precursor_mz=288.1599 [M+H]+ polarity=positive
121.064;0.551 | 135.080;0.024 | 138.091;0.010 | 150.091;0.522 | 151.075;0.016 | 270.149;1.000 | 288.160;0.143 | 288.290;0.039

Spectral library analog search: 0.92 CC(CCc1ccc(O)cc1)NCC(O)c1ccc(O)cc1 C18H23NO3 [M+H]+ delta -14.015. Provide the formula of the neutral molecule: C17H21NO3. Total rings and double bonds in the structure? 8. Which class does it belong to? Benzenoids > Benzene and substituted derivatives > Phenethylamines. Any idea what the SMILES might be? CC(NCCc1ccc(O)cc1)C(O)c1ccc(O)cc1. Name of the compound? ritodrine. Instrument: Orbitrap ID-X. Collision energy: NCE 20%.
